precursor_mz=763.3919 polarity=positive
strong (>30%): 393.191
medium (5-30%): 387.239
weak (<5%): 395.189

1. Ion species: [2M+Na]+
2. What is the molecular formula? C20H26N4O3
3. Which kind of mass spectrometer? Bruker timsTOF Pro 2
4. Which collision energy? 40 eV
5. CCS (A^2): 276.8
